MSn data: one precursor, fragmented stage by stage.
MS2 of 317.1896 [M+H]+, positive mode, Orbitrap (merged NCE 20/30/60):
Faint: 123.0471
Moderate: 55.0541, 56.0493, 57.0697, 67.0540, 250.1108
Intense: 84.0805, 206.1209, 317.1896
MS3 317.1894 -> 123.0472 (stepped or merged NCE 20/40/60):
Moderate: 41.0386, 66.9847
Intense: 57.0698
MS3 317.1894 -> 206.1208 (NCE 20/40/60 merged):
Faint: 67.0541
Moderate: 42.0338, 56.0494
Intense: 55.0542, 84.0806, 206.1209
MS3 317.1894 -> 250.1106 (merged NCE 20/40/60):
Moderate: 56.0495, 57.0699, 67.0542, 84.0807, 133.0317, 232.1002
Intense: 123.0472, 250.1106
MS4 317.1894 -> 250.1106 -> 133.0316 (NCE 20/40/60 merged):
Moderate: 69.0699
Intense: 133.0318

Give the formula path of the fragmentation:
C15H29N2O3S+ -(C11H18N2O)-> C4H11O2S+
C15H29N2O3S+ -(C6H9NO)-> C9H20NO2S+
Formula: C15H28N2O3S
Smiles: CC(C)CS(=O)(=O)C1CCN(C(=O)NC2CCCC2)CC1
